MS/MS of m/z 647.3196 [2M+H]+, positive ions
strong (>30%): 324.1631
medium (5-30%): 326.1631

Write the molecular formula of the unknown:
C17H25NO3S
Formula, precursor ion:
C34H51N2O6S2+
What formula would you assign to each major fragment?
324.1631 C17H26NO3S+
Note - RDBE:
6
MS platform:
Bruker timsTOF Pro 2
CE:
20 eV
CCS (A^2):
262.9
